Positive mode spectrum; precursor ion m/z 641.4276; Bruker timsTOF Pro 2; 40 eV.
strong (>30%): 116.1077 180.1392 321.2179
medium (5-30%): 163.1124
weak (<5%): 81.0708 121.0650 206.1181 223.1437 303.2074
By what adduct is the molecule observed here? [2M+H]+
Calculate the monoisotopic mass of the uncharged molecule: 320.2100
Suggest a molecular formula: C18H28N2O3
SMILES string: CC(C)Oc1ccc(CCNC(=O)NC2CCC(CO)C2)cc1
Proper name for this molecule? 3-[(1S,3R)-3-(hydroxymethyl)cyclopentyl]-1-{2-[4-(propan-2-yloxy)phenyl]ethyl}urea
